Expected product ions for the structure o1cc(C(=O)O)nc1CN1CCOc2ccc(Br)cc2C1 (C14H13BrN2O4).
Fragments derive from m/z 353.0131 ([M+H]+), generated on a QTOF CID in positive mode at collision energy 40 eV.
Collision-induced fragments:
132.058 21 C9H8O+
134.073 15 C9H10O+
160.076 7 C10H10NO+
184.960 12 C7H6BrO+
210.976 5 C9H8BrO+
212.991 3 C9H10BrO+
240.003 100 C10H11BrNO+
CCS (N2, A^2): 173.4
